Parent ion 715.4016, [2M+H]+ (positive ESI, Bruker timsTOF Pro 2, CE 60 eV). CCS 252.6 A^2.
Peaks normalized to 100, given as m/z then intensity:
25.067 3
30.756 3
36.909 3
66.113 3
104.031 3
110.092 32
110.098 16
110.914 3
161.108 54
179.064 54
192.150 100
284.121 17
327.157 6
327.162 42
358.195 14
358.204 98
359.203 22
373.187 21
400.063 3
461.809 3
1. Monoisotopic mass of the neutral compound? 357.1965
2. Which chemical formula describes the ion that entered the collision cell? C38H49F2N10O2+
3. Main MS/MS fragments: 358.204 C19H25FN5O+; 192.150 C11H18N3+; 110.098 C7H12N+
4. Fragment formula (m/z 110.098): C7H12N+
5. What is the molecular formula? C19H24FN5O
6. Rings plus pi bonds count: 10
7. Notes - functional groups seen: tertiary amine; benzene ring; piperidine; imidazole; aryl fluoride
8. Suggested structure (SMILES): CN(CC1CCCN(C)C1c1cncn1C)c1nc2cc(F)ccc2o1
